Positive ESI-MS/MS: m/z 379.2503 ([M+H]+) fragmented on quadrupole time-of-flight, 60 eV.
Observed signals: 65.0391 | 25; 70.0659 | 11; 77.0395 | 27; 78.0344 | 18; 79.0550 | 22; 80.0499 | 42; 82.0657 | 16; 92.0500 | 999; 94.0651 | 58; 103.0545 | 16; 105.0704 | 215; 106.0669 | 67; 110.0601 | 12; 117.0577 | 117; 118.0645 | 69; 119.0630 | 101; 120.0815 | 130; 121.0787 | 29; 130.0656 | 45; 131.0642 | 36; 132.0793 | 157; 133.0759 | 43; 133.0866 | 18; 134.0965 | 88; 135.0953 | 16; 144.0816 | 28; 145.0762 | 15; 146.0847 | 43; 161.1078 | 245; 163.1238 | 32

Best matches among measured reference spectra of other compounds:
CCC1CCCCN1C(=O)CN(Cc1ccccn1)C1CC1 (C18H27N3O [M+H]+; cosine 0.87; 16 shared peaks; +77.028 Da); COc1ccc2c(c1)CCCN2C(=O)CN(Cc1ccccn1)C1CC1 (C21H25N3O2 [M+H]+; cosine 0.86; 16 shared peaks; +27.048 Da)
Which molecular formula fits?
C23H30N4O
Which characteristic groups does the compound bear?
amide, tertiary amine, benzene ring, pyridine, piperazine
Suggested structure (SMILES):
Cc1ccccc1CN1CCN(C(=O)CN(Cc2ccccn2)C2CC2)CC1
